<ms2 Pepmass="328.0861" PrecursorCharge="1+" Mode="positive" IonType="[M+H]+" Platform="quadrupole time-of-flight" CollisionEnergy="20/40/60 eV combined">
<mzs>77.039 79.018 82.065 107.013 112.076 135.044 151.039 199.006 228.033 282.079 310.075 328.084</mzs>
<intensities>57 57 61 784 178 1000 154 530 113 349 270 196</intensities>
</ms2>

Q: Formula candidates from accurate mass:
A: C7H14F5N5O2S (0.0 ppm), C12H11F2N5O4 (+2.8 ppm), C14H17NO6S (+3.6 ppm); 68 CHNOPSFCl formulas within 10 ppm
Q: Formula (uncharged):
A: C14H17NO6S
Q: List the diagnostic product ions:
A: 77.039 = phenyl
Q: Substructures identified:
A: carboxylic acid; sulfonamide; benzene ring; piperidine
Q: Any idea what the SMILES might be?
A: O=C(O)C1CCN(S(=O)(=O)c2ccc3c(c2)OCCO3)CC1
